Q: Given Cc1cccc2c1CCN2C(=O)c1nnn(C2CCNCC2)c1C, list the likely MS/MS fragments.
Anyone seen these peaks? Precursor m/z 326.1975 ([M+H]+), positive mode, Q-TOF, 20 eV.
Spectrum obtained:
+++ above 30% of base peak: m/z 84.0812 [C5H10N+], 215.1187, 326.1984 [C18H24N5O+]
++ 5-30%: m/z 82.0659 [C5H8N+], 136.0762, 146.0972, 170.0970, 172.1129, 187.1239, 189.1399, 198.0919, 227.1549, 241.1708, 243.1245 [C13H15N4O+], 270.1971, 298.1922
